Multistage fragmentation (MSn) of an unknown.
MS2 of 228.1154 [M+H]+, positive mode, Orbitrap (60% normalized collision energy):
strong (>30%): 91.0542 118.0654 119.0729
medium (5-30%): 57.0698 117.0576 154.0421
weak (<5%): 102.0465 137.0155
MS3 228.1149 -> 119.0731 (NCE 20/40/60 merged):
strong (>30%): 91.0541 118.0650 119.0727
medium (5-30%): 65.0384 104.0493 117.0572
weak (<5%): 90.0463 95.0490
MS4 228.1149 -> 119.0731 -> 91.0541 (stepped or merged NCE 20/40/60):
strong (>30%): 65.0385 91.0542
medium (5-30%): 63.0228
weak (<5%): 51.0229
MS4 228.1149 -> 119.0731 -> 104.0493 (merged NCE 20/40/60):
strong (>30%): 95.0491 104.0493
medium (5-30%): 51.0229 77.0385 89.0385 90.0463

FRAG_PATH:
C12H19ClNO+ -(C4H10ClO)-> C8H9N+ -(CH2N)-> C7H7+
C12H19ClNO+ -(C4H10ClO)-> C8H9N+ -(CH3)-> C7H6N+
FORMULA	C12H18ClNO
SMILES	CC(C)(C)NCC(O)c1ccccc1Cl
